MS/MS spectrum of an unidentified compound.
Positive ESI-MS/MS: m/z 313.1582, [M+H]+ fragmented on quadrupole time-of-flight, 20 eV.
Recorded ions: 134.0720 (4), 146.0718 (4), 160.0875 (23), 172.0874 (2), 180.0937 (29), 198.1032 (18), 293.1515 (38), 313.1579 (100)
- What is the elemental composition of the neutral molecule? C16H17FN6
- What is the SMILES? c1(N(C)CC2CC(F)CN2c2cccnn2)ccc(C#N)cn1
